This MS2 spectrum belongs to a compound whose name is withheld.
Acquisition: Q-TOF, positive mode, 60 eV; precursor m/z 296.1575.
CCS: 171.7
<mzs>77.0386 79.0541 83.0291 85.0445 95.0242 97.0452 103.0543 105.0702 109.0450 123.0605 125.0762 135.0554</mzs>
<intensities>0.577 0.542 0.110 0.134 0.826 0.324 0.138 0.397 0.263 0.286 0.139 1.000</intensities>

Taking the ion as [M+H-CH3OH]+, the neutral mass is 296.1575 + 31.0189 = 327.1764 Da.
Of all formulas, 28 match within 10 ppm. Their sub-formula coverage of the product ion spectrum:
C11H21N9O3 -0.9 ppm, 76%
C16H23F2N3O2 +1.8 ppm, 100%
C9H20F3N9O +6.6 ppm, 97%
Since C16H23F2N3O2 explains more fragment intensity than any rival, it was chosen (+1.8 ppm, RDBE 6).
The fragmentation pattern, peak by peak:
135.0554 C7H7N2O+, loss of C8H13F2N
123.0605 C8H8F+, loss of C7H12FN3O
109.0450 C7H6F+, loss of C8H14FN3O
105.0702 C8H9+, loss of C7H11F2N3O
97.0452 C6H6F+, loss of C9H14FN3O
95.0242 C4H3N2O+, loss of C11H17F2N
79.0541 C6H7+, loss of C9H13F2N3O
Likely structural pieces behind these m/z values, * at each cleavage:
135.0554 *C(=O)c1cnn(C2CC2)c1
95.0242 *C(=O)c1cnn(*)c1
Note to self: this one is COC1(CNC(=O)c2cnn(C3CC3)c2)CCC(C(F)F)CC1, C16H23F2N3O2.
